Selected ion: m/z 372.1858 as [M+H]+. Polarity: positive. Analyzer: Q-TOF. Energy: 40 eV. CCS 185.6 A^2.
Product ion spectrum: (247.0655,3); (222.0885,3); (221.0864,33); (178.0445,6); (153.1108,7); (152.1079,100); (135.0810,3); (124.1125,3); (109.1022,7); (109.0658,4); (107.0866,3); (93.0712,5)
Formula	C19H25N5OS
Groups	amide; secondary amine; aniline nitrogen; piperidine; piperazine; pyrrolidine; thiophene
Smiles	O=C(CC1CC2CCC(C1)N2)N1CCN(c2ncnc3sccc23)CC1
